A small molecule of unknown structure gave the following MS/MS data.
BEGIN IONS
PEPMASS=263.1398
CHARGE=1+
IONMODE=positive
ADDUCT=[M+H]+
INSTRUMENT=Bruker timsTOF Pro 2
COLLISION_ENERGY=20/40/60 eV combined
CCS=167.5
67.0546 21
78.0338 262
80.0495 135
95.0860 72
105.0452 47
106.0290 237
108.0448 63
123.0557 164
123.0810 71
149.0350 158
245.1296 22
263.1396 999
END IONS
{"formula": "C14H18N2O3", "smiles": "O=C(NC1CCCCCC1C(=O)O)c1cccnc1"}
